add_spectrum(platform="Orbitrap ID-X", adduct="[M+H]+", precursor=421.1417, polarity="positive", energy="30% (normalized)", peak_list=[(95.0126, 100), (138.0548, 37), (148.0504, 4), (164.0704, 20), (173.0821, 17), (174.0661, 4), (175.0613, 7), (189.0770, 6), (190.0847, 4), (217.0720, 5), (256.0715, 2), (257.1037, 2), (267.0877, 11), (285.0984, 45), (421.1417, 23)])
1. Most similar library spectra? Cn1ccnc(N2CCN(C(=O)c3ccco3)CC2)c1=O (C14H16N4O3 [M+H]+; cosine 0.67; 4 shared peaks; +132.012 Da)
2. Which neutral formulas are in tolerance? C21H17FN6O3 (-0.5 ppm), C13H19ClF2N10O2 (-1.1 ppm), C22H26FO3PS (+4.7 ppm); 105 CHNOPSFCl formulas within 5 ppm
3. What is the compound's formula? C21H17FN6O3
4. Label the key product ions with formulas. 189.0770 C9H9N4O+, 173.0821 C9H9N4+, 164.0704 C9H10NO2+, 138.0548 C7H8NO2+, 95.0126 C5H3O2+
5. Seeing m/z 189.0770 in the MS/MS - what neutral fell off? C12H9FN2O2
6. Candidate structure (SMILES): O=C(c1ccco1)N1CCN(c2ncncc2-c2nc(-c3ccccc3F)no2)CC1
